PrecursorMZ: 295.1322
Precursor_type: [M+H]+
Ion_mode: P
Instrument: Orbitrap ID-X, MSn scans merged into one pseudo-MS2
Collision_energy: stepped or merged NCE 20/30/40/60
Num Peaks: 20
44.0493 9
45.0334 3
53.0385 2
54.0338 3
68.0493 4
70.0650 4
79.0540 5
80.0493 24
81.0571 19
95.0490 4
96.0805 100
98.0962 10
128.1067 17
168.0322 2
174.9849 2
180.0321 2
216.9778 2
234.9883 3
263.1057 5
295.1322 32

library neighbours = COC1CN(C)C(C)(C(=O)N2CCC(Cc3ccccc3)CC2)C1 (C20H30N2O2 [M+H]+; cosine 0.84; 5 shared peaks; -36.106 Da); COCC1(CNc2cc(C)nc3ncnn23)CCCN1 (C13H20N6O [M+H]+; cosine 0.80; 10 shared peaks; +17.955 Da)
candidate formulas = C7H18F4N6S (-0.2 ppm), C14H19ClN4O (+0.6 ppm), C10H20FN4O3P (-2.7 ppm), C12H23FN2OS2 (+4.6 ppm); 16 CHNOPSFCl formulas within 5 ppm
formula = C14H19ClN4O
rdbe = 7
smiles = COCC1(CNc2nc(C)c(C#N)cc2Cl)CCCN1
